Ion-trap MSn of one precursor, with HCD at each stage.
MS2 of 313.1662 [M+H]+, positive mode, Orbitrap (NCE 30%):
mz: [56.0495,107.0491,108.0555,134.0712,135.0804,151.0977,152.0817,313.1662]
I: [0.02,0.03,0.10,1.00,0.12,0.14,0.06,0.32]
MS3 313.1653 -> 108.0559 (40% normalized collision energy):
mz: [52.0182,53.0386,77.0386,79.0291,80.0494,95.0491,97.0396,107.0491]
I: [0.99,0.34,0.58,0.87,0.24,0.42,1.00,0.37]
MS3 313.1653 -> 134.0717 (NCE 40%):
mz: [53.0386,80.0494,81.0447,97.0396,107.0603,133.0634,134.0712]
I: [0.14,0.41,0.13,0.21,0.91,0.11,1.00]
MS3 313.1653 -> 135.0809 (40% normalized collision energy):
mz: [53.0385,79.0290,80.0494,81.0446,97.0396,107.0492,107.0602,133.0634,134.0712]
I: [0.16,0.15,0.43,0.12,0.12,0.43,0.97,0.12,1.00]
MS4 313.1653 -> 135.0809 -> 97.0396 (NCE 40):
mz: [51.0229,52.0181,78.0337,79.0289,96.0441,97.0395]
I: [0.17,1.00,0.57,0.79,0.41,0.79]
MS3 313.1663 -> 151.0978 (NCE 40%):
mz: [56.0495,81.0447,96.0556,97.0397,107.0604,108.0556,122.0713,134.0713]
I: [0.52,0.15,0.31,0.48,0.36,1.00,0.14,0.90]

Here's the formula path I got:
C17H21N4O2+ -(C12H15NO2)-> C5H6N3+
C17H21N4O2+ -(C10H13NO2)-> C7H8N3+
C17H21N4O2+ -(C8H10N4O)-> C9H11O+
C17H21N4O2+ -(C10H10O2)-> C7H11N4+
{"formula": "C17H20N4O2", "smiles": "c1(CC(=O)NC2CN(c3cnccn3)C2)ccc(OCC)cc1"}
